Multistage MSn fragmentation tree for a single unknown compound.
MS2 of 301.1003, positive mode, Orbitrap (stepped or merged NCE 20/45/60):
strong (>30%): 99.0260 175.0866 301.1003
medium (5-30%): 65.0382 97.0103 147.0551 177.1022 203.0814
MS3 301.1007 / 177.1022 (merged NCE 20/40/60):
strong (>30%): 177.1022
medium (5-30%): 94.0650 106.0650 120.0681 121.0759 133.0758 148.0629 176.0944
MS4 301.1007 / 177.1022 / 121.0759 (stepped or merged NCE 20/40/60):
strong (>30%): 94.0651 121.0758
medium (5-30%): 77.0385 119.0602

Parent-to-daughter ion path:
C16H17N2O2S+, minus C6H4OS gives C10H13N2O+, minus C3H4O gives C7H9N2+
ADDUCT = [M+H]+
FORMULA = C16H16N2O2S
SMILES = CCN1C(=O)Cc2cc(NC(=O)Cc3cccs3)ccc21
NAME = N-(1-ethyl-2-oxoindolin-5-yl)-2-(thiophen-2-yl)acetamide
